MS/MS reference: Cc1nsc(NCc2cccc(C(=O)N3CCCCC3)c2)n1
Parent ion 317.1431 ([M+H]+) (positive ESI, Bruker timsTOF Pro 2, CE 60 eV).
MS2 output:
w, 0-5%: 121.011 | m, 5-30%: 65.039	119.050 | s, 30-100%: 91.055
